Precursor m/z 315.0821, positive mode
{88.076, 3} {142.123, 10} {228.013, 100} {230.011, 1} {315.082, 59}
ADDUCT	[M+H]+
FORMULA	C12H19BrN4O
FRAGMENTS	228.013 C8H11BrN3+; 142.123 C8H16NO+; 88.076 C4H10NO+
RDBE	5
SMILES	CC(C)(CNc1ncncc1Br)N1CCOCC1
INSTRUMENT	Bruker timsTOF Pro 2
COLLISION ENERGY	20 eV
CCS	159.4
